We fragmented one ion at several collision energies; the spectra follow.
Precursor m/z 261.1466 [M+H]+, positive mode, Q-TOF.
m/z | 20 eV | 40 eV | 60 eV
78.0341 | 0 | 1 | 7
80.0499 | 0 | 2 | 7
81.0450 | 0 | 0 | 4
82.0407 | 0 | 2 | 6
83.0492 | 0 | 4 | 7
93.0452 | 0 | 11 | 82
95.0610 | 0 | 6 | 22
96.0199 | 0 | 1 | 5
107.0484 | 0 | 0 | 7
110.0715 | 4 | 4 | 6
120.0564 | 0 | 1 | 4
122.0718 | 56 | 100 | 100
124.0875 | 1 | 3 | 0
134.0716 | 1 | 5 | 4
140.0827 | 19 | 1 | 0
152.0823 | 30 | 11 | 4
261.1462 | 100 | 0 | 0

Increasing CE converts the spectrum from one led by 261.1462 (C12H17N6O+) to one led by 122.0718 (C6H8N3+).
Fragmentation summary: 152.0823 C7H10N3O+, 140.0827 C6H10N3O+, 122.0718 C6H8N3+, 95.0610 C5H7N2+, 93.0452 C5H5N2+. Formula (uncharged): C12H16N6O. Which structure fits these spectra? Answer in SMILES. Cc1cnc(NCC2CCOC2c2ncn[nH]2)nc1. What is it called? 5-methyl-N-{[(2S,3S)-2-(1H-1,2,4-triazol-5-yl)oxolan-3-yl]methyl}pyrimidin-2-amine.
